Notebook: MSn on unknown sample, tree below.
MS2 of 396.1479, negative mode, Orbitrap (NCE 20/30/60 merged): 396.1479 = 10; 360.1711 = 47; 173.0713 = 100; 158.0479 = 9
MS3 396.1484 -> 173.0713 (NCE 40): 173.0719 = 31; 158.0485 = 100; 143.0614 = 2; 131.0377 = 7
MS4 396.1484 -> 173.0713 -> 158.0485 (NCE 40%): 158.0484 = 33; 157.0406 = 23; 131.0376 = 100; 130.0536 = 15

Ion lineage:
C22H23ClN3O2- -(C12H14ClNO)-> C10H9N2O- -(CH3)-> C9H6N2O-
Question: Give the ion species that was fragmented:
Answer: [M+Cl]-
Question: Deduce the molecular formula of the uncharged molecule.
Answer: C22H23N3O2
Question: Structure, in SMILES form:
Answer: Cn1c(=O)ccc2ccc(NC(=O)NC3(C)CCCc4ccccc43)cc21
